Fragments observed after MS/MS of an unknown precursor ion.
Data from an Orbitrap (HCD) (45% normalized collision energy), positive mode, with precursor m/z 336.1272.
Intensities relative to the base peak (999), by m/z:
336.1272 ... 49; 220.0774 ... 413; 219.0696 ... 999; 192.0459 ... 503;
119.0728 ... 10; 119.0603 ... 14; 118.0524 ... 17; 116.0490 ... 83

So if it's [M+H]+, the molecule itself is 336.1272 - 1.0073 = 335.1199 Da.
Taking C18H17N5S from the 24 candidates at 5 ppm (-1.6 ppm error, RDBE 13).
With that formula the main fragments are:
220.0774 C10H12N4S+, loss of C8H6N
219.0696 C10H11N4S+, loss of C8H7N
192.0459 C8H8N4S+, loss of C10H10N
116.0490 C8H6N+, loss of C10H12N4S
Pretty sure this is 2-({[5-(4-aminophenyl)-4-ethyl-4H-1,2,4-triazol-3-yl]sulfanyl}methyl)benzonitrile, C18H17N5S, SMILES CCn1c(SCc2ccccc2C#N)nnc1-c1ccc(N)cc1.
Exact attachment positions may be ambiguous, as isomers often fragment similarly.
